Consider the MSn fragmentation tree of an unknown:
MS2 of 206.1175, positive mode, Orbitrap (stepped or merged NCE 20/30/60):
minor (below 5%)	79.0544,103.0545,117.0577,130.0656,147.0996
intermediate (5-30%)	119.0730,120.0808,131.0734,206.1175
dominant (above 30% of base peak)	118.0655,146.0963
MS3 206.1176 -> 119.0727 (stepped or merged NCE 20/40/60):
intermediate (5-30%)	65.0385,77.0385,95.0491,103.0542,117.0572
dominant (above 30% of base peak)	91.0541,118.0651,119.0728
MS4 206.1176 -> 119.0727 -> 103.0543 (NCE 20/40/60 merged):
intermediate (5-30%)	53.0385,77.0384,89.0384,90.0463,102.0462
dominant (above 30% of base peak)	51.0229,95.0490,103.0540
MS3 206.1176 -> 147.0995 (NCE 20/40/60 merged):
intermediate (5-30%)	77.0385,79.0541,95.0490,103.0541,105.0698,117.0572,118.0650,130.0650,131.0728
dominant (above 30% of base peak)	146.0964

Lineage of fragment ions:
C12H16NO2+ -(C4H7O2)-> C8H9N+ -(H2N)-> C8H7+
1. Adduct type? [M+H]+
2. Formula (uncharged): C12H15NO2
3. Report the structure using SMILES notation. CC(CC(=O)O)N1CCc2ccccc21
